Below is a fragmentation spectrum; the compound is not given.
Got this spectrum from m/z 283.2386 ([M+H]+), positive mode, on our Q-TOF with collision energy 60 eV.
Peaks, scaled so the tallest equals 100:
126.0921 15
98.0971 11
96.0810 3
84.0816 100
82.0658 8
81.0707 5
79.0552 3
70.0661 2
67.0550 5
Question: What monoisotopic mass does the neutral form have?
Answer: 282.2307
Question: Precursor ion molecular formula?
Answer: C16H31N2O2+
Question: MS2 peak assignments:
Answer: 126.0921 C7H12NO+; 98.0971 C6H12N+; 84.0816 C5H10N+; 82.0658 C5H8N+; 81.0707 C6H9+; 79.0552 C6H7+; 67.0550 C5H7+
Question: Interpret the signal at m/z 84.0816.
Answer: C5H10N+
Question: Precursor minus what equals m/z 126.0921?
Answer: C9H19NO
Question: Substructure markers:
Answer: 84.0816 = tetrahydropyridinium (piperidine type)
Question: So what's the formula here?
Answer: C16H30N2O2
Question: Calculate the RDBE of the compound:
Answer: 3
Question: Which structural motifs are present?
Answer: amide, tertiary amine, piperidine
Question: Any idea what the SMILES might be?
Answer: CC(=O)NC1CCCN(CCCCC2CCOCC2)C1
